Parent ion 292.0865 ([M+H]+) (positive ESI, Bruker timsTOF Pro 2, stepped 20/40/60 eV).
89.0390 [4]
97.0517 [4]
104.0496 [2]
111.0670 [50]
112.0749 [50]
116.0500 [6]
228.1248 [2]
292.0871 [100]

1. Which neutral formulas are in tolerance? C12H13N5O2S (+0.8 ppm), C9H11F2N5O4 (+4.5 ppm), C6H16Cl2FN7O (+5.1 ppm), C14H14ClN3O2 (+6.1 ppm); 41 CHNOPSFCl formulas within 10 ppm
2. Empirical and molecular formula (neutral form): C12H13N5O2S
3. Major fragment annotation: 116.0500 C8H6N+; 111.0670 C4H7N4+; 97.0517 C3H5N4+; 89.0390 C7H5+
4. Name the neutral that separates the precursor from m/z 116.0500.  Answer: C4H8N4O2S
5. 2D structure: CCc1n[nH]c(NS(=O)(=O)c2cccc(CC#N)c2)n1
